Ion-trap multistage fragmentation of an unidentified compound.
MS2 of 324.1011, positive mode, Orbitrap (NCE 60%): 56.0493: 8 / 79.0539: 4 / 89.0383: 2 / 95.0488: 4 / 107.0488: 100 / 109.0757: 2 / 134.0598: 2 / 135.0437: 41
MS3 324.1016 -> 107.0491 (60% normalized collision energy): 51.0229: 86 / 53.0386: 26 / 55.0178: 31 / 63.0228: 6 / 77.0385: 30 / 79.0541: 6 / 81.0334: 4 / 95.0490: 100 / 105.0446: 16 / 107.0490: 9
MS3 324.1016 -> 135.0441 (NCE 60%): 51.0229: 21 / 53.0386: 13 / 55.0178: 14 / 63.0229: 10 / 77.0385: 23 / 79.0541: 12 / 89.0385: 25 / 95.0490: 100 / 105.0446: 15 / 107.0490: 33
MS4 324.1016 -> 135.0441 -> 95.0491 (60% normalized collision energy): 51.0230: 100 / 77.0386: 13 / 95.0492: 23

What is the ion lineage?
C14H18N3O4S+ -(C7H11N3O3S)-> C7H7O+
C14H18N3O4S+ -(C6H11N3O2S)-> C8H7O2+ -(C2O)-> C6H7O+
adduct	[M+H]+
formula	C14H17N3O4S
smiles	CCn1cc(S(=O)(=O)NCc2ccc(C(=O)O)cc2)nc1C
